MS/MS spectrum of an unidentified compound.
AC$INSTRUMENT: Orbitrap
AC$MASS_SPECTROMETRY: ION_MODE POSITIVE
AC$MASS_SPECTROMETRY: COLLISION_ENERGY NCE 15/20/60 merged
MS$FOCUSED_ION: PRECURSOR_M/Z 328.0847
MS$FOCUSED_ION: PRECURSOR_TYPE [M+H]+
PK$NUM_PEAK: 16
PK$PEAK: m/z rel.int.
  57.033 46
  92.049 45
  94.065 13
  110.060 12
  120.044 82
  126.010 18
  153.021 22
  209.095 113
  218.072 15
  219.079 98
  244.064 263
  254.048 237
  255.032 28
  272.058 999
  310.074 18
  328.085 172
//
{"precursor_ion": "C17H15ClN3O2+", "fragments": "272.058 C14H11ClN3O+; 254.048 C14H9ClN3+; 244.064 C13H11ClN3+", "neutral_losses": "C3H6O2 (C3H6O2 (methyl acetate or propionic acid)) to 254.048", "formula": "C17H14ClN3O2", "rdbe": "12", "smiles": "CCC(=O)Nc1ccccc1-c1nc2cc(Cl)ccc2[nH]c1=O"}
